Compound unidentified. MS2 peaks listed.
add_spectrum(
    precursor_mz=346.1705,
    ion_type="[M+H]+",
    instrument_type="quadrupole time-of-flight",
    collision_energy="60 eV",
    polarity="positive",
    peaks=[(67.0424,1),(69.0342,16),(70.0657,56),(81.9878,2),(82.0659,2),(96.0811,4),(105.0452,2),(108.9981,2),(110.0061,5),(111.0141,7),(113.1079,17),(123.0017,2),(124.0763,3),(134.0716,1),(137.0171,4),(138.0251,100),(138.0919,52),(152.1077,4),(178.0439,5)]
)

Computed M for [M+H]+: 346.1705 - 1.0073 = 345.1632
Mass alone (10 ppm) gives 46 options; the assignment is C17H23N5OS, error +2.6 ppm, RDBE 9.
Peak-by-peak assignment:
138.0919 C8H12NO+, loss of C9H12N4S
138.0251 C6H6N2S+, loss of C11H18N3O
113.1079 C6H13N2+, loss of C11H11N3OS
111.0141 C5H5NS+, loss of C12H19N4O
110.0061 C5H4NS+, loss of C12H20N4O
70.0657 C4H8N+, loss of C13H16N4OS
69.0342 C4H5O+, loss of C13H19N5S
Candidate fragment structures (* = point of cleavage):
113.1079 *CN1CCC(N*)CC1
69.0342 *C(=O)C1CC1
The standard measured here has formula C17H23N5OS and structure Cn1cc(-c2csc(CN3CCC(NC(=O)C4CC4)CC3)n2)cn1.
